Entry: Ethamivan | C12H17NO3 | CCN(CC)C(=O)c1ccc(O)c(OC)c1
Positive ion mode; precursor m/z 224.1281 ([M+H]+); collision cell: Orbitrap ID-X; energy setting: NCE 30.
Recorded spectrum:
m/z,RelativeIntensity,label
72.0441,10,C3H6NO+
74.0961,7,C4H12N+
100.0754,15,C5H10NO+
151.0387,100,C8H7O3+
224.1283,10,C12H18NO3+
